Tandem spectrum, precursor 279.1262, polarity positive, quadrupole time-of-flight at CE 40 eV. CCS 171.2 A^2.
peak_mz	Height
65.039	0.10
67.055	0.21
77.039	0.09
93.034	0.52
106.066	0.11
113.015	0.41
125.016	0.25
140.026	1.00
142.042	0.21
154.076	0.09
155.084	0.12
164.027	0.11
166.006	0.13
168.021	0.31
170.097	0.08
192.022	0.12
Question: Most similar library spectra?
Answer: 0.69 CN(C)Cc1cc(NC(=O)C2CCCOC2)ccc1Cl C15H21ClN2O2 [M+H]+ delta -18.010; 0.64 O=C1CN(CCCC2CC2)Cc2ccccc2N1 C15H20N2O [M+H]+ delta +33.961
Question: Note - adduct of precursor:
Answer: [M+H]+
Question: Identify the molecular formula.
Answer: C15H19ClN2O
Question: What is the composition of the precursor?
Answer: C15H20ClN2O+
Question: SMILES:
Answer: CN(C)Cc1cc(NC(=O)C2CC=CC2)ccc1Cl
